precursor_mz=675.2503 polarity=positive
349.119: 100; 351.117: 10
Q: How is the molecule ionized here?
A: [2M+Na]+
Q: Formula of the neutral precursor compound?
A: C15H22N2O4S
Q: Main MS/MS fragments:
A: 349.119 C15H22N2NaO4S+
Q: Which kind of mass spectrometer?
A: Bruker timsTOF Pro 2
Q: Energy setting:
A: 20 eV
Q: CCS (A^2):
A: 268.2
